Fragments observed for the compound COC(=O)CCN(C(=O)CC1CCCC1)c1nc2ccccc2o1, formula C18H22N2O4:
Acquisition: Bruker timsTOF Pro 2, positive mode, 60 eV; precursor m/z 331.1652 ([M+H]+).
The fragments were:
mz[77.0386]=0.07,mz[83.0856]=0.05,mz[87.0440]=0.03,mz[92.0493]=0.03,mz[93.0336]=0.07,mz[119.0370]=0.04,mz[120.0441]=0.04,mz[135.0559]=0.62,mz[147.0561]=1.00
